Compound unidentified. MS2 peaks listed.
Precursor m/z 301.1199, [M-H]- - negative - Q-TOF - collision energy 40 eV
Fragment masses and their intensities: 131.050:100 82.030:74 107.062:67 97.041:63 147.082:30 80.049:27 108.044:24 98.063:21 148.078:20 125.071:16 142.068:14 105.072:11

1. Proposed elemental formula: C16H18N2O4
2. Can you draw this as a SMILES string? CCc1cc(CNC(=O)CCc2ccc(C(=O)O)cc2)on1
3. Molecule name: 4-(2-{[(3-ethyl-1,2-oxazol-5-yl)methyl]carbamoyl}ethyl)benzoic acid
